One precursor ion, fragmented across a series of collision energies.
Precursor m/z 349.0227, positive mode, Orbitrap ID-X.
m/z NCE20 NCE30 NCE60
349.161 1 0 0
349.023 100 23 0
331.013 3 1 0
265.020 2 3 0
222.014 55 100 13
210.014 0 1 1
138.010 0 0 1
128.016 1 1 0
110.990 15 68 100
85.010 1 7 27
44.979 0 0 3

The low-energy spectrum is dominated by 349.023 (C16H14ClN2OS2+), the high-energy spectrum by 110.990 (C5H3OS+).
ADDUCT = [M+H]+
FRAGMENTS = 222.014 C11H9ClNS+; 110.990 C5H3OS+; 85.010 C4H5S+
FORMULA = C16H13ClN2OS2
SMILES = O=C(NCCc1csc(-c2ccc(Cl)cc2)n1)c1cccs1
